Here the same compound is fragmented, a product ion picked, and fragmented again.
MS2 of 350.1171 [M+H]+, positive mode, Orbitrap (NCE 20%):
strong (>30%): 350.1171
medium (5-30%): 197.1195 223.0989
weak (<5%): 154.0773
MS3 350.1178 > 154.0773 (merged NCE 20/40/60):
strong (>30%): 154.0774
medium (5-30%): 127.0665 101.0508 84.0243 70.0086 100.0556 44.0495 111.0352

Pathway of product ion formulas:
C16H18ClFN5O+ -(C9H9ClN2O)-> C7H9FN3+
{"formula": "C16H17ClFN5O", "smiles": "Cc1ncnc(N2CCN(C(=O)Nc3ccccc3Cl)CC2)c1F"}
